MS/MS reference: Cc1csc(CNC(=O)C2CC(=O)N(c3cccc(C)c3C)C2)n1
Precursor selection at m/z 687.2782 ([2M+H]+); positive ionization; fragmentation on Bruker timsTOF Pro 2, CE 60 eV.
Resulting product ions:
mass/charge,height
134.098,100
112.021,24
211.051,12
193.042,9
61.000,2
Ion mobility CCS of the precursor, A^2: 244.3
